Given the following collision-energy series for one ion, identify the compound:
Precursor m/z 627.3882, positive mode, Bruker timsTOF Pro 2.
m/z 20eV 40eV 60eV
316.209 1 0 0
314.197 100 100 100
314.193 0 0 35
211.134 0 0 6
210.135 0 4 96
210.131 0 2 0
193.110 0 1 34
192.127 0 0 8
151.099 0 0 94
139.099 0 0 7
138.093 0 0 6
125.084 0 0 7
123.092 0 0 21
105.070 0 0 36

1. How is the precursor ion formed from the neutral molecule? [2M+H]+
2. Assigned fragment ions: 314.197 C17H24N5O+; 210.135 C9H16N5O+; 193.110 C9H13N4O+; 151.099 C7H11N4+; 123.092 C7H11N2+; 105.070 C8H9+
3. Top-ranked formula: C17H23N5O
4. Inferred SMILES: Cc1nnc2n1CCN(CCC(=O)NC(C)c1ccccc1)C2
